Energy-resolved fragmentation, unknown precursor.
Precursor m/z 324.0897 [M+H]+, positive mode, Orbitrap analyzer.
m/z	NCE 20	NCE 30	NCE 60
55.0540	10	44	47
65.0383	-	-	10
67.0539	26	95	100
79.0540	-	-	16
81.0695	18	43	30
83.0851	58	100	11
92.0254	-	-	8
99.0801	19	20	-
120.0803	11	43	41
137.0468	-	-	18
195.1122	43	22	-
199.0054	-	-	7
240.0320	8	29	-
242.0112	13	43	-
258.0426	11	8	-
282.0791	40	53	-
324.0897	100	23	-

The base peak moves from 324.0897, C15H18NO5S+, at the lowest energy to 67.0539, C5H7+, at the highest.
What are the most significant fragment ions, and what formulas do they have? 282.0791 C13H16NO4S+; 258.0426 C10H12NO5S+; 242.0112 C9H8NO5S+; 240.0320 C10H10NO4S+; 137.0468 C7H7NO2+; 83.0851 C6H11+; 81.0695 C6H9+; 79.0540 C6H7+. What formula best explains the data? C15H17NO5S. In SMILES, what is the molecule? CS(=O)(=O)c1cc(NC(=O)CC2C=CCC2)cc(C(=O)O)c1.
